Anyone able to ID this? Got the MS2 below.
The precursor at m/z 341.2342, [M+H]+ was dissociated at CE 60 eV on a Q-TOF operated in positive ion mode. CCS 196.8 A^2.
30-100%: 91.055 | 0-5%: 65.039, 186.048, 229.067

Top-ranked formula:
C20H28N4O
Annotated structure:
O=C(CCNCc1cnn(Cc2ccccc2)c1)NC1CCCCC1
